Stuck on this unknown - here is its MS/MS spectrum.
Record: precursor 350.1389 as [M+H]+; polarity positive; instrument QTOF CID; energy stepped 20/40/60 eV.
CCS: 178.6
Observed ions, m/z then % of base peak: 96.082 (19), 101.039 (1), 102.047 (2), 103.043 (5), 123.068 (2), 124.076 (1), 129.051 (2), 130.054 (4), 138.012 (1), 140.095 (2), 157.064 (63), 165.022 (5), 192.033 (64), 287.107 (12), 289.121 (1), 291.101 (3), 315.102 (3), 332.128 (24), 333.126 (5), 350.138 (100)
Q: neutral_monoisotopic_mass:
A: 349.1306
Q: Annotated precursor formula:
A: C16H21ClN5O2+
Q: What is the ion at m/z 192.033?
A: C9H7ClN3+
Q: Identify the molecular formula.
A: C16H20ClN5O2
Q: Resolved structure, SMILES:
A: NC(=O)CC1(O)CCCN(Cc2ccc(Cl)cc2-n2cncn2)C1
Q: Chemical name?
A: 2-(1-{[4-chloro-2-(1H-1,2,4-triazol-1-yl)phenyl]methyl}-3-hydroxypiperidin-3-yl)acetamide
